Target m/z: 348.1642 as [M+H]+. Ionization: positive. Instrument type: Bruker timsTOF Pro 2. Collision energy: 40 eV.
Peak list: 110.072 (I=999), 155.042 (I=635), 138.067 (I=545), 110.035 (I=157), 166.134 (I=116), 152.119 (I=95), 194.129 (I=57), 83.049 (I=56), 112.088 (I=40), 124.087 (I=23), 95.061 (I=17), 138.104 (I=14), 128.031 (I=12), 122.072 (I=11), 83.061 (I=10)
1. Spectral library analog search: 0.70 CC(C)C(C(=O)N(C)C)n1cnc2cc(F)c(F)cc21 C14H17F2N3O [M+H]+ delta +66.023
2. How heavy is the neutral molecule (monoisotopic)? 347.1558
3. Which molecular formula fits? C17H19F2N5O
4. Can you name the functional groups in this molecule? amide, benzene ring, imidazole, pyrazole, aryl fluoride
5. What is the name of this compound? 2-(5,6-difluoro-1H-1,3-benzodiazol-1-yl)-N-(1-ethyl-1H-pyrazol-4-yl)-3-methylbutanamide
6. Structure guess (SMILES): CCn1cc(NC(=O)C(C(C)C)n2cnc3cc(F)c(F)cc32)cn1
